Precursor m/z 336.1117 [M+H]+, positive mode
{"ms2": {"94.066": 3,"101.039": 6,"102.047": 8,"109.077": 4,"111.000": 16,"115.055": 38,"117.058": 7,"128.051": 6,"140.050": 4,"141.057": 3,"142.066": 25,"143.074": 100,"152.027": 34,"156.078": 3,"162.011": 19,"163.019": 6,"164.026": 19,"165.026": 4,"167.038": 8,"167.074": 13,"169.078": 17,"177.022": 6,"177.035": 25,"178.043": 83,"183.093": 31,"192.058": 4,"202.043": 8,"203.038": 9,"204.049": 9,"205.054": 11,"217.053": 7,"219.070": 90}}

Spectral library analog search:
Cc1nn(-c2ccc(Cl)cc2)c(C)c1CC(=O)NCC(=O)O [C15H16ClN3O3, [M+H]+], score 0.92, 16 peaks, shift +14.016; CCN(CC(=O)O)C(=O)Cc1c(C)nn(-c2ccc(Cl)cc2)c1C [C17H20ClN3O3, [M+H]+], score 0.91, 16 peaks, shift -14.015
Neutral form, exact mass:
335.1037
Candidate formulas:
C16H18ClN3O3 (+2.3 ppm), C14H22FNO3S2 (+5.7 ppm), C19H14FN3O2 (-7.7 ppm); 74 CHNOPSFCl formulas within 10 ppm
Which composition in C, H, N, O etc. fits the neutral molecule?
C16H18ClN3O3
Determine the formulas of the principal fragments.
219.070 C12H12ClN2+, 205.054 C11H10ClN2+, 183.093 C12H11N2+, 167.074 C12H9N+, 111.000 C6H4Cl+
Annotation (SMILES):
Cc1nn(-c2ccc(Cl)cc2)c(C)c1CC(=O)N(C)CC(=O)O
Known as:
2-{2-[1-(4-chlorophenyl)-3,5-dimethyl-1H-pyrazol-4-yl]-N-methylacetamido}acetic acid
Which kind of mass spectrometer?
Bruker timsTOF Pro 2
CE:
60 eV
CCS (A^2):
181.7
